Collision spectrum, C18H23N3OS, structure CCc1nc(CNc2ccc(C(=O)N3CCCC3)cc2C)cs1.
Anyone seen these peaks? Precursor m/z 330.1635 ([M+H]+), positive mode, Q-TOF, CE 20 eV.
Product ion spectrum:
mass: 330.1642 259.0910 134.0606 126.0378 98.0604
I: 100.0 75.2 16.6 26.1 36.8
